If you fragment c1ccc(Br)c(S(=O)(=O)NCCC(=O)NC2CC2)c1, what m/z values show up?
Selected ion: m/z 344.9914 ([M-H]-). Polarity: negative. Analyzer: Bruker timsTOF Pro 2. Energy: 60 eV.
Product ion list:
m_z = [78.9194,77.9649,233.9199]
i = [999,230,54]
